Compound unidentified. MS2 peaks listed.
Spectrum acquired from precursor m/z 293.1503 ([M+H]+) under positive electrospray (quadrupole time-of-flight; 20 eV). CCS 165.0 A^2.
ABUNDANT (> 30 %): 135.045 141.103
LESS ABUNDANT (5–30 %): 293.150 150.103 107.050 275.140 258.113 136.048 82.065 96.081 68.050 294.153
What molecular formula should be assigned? C15H20N2O4. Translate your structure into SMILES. NC(=O)CC1(O)CCCN(C(=O)c2ccoc2C2CC2)C1.
